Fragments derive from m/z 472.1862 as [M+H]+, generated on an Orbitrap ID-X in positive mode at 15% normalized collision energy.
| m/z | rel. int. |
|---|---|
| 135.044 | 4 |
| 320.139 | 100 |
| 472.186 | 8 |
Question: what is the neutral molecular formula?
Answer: C27H25N3O5
Question: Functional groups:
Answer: amide, imide, methoxy, benzene ring, pyrazole
Question: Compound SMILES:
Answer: COc1cccc(C(=O)N(C(=O)c2cccc(OC)c2)c2c(C)n(C)n(-c3ccccc3)c2=O)c1
Question: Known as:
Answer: N-(1,5-dimethyl-3-oxo-2-phenyl-2,3-dihydro-1H-pyrazol-4-yl)-3-methoxy-N-(3-methoxybenzoyl)benzamide
